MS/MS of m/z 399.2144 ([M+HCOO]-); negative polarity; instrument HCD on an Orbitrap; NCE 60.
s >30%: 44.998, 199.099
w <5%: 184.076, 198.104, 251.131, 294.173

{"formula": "C19H26N6O", "precursor_ion": "C20H27N6O3-", "fragments": "294.173 C17H20N5-; 199.099 C11H11N4-", "smiles": "CCc1cc(NC2CCN(CC(=O)NC)CC2)nc(-c2ccncc2)n1"}
